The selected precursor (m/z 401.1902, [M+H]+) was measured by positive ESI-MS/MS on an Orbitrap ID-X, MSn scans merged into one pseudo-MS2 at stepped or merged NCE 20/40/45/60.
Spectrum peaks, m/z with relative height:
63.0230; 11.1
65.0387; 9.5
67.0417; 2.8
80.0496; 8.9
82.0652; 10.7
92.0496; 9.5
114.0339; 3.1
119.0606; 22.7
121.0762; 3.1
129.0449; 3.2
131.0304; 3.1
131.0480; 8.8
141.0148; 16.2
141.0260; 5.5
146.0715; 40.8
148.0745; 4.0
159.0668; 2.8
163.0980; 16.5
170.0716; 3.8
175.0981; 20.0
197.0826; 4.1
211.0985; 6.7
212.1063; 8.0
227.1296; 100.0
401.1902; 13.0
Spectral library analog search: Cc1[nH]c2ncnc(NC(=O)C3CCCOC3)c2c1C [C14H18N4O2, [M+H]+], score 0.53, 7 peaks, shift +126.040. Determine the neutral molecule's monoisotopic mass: 400.1823. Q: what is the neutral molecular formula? C20H22F2N6O. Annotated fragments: 227.1296 C13H15N4+, 175.0981 C9H11N4+, 163.0980 C8H11N4+, 146.0715 C8H8N3+, 141.0148 C7H3F2O+, 82.0652 C5H8N+, 80.0496 C5H6N+, 65.0387 C5H5+. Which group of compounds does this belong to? Benzoic acids and derivatives. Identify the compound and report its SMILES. n1cnc2[nH]cc(CC)c2c1N1CCC(N)(CNC(=O)c2ccc(F)cc2F)C1.
